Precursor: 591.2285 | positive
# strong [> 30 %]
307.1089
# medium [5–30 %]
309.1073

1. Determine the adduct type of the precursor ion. [2M+Na]+
2. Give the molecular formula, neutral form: C13H20N2O3S
3. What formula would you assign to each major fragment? 307.1089 C13H20N2NaO3S+
4. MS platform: Bruker timsTOF Pro 2
5. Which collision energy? stepped 20/40/60 eV
6. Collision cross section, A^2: 239.2
